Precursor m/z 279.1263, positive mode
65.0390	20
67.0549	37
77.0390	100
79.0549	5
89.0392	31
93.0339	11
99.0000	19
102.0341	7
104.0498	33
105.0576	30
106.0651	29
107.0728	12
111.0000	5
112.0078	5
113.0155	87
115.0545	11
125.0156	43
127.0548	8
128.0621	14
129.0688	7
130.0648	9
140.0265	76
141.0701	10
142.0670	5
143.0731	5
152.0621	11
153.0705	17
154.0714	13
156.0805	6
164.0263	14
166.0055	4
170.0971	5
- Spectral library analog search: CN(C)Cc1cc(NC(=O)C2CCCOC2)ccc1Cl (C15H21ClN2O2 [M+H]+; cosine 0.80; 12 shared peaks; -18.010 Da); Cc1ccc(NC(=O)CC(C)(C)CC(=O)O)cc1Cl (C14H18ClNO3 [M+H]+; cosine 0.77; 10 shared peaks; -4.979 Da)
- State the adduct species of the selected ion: [M+H]+
- Candidate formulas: C10H16F2N4O3 (-0.1 ppm), C8H18F4N4S (+0.7 ppm), C15H19ClN2O (+1.6 ppm), C7H17F3N4O4 (-4.2 ppm), C8H16ClFN8 (+7.1 ppm); 23 CHNOPSFCl formulas within 10 ppm
- State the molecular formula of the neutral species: C15H19ClN2O
- Precursor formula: C15H20ClN2O+
- Major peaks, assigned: 140.0265 C7H7ClN+, 125.0156 C7H6Cl+, 113.0155 C6H6Cl+, 105.0576 C7H7N+, 104.0498 C7H6N+, 89.0392 C7H5+, 77.0390 C6H5+, 67.0549 C5H7+
- Connectivity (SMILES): c1(CN(C)C)cc(NC(=O)C2CC=CC2)ccc1Cl
- Compound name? N-{4-chloro-3-[(dimethylamino)methyl]phenyl}cyclopent-3-ene-1-carboxamide
- MS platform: Bruker timsTOF Pro 2
- CE: 60 eV
- CCS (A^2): 171.2
